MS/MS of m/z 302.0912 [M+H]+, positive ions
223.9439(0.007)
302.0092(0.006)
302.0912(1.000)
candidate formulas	C13H11F4N3O (+0.3 ppm), C8H17F2N5OS2 (-1.1 ppm), C9H19NO8S (+2.6 ppm), C11H16FN5S2 (+2.7 ppm), C10H12F5N3O2 (-3.5 ppm); 25 CHNOPSFCl formulas within 5 ppm
formula	C13H11F4N3O
instrument	Orbitrap ID-X
collision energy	NCE 20%
